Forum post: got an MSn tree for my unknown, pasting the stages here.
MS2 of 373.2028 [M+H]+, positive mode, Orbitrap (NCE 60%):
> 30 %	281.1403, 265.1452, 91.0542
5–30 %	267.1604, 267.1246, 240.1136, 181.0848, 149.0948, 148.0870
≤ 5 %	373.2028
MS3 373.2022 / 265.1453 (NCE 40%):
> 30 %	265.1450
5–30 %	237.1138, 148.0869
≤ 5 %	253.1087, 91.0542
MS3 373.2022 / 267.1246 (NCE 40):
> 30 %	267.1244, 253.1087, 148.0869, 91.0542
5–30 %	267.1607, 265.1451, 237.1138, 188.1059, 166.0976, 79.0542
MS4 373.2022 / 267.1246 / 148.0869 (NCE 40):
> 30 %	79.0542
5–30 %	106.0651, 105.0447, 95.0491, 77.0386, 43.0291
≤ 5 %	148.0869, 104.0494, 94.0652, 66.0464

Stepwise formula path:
C23H25N4O+, minus C7H8O gives C16H17N4+
C23H25N4O+, minus C8H10 gives C15H15N4O+, minus C7H5NO gives C8H10N3+
FORMULA: C23H24N4O
SMILES: c1ccc(CNc2nc(N3CCOc4ccccc43)nc3c2CCCC3)cc1
